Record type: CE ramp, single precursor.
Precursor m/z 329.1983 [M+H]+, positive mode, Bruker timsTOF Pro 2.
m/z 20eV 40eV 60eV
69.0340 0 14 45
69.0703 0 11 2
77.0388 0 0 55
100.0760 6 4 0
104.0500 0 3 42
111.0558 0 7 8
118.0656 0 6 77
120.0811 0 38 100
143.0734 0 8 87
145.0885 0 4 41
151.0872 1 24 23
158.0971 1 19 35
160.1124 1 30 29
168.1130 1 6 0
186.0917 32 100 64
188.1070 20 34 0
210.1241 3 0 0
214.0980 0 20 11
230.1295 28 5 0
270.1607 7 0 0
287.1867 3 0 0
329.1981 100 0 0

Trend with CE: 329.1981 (C18H25N4O2+) dominant early, 120.0811 (C8H10N+) dominant late.
1. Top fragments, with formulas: 230.1295 C13H16N3O+; 214.0980 C12H12N3O+; 160.1124 C11H14N+; 158.0971 C11H12N+; 151.0872 C8H11N2O+; 145.0885 C10H11N+; 143.0734 C10H9N+; 120.0811 C8H10N+
2. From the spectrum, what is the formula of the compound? C18H24N4O2
3. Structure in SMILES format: CC(=O)NC(C)(C)c1noc(C2CCN(c3ccccc3)C2C)n1
